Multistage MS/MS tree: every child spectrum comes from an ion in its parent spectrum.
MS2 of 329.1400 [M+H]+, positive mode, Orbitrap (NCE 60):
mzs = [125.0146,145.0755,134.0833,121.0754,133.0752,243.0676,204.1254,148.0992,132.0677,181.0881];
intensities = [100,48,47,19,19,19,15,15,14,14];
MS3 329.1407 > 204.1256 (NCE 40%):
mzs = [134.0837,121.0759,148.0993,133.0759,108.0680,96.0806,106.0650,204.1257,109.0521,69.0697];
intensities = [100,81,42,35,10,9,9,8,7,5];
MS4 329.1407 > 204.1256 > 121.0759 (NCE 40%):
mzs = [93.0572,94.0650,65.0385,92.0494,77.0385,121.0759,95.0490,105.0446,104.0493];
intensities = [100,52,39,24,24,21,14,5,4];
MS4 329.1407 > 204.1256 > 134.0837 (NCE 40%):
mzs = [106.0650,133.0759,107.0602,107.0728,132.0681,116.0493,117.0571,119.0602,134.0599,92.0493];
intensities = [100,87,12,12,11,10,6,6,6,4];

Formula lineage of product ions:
C19H22ClN2O+ -(C7H6Cl)-> C12H16N2O+ -(C5H7O)-> C7H9N2+
C19H22ClN2O+ -(C7H6Cl)-> C12H16N2O+ -(C4H6O)-> C8H10N2+
formula: C19H21ClN2O
smiles: CC1CCN(c2cc(N)cc(C(=O)c3ccc(Cl)cc3)c2)CC1
